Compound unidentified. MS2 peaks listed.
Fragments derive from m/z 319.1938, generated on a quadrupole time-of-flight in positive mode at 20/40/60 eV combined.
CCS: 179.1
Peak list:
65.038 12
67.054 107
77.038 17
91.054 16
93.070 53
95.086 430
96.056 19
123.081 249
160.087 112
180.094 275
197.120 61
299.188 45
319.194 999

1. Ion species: [M+H]+
2. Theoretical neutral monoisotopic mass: 318.1856
3. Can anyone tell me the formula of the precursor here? C17H24FN4O+
4. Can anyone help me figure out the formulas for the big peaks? 180.094 C9H11FN3+, 123.081 C8H11O+, 95.086 C7H11+
5. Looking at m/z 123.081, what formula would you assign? C8H11O+
6. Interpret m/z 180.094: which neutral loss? C8H13NO
7. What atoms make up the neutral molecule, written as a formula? C17H23FN4O
8. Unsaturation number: 8
9. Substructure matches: amide, pyrrolidine
10. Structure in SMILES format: O=C(NCC1CC(F)CN1c1cccnn1)C1=CCCCCC1
11. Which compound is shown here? N-{[(2S,4S)-4-fluoro-1-(pyridazin-3-yl)pyrrolidin-2-yl]methyl}cyclohept-1-ene-1-carboxamide
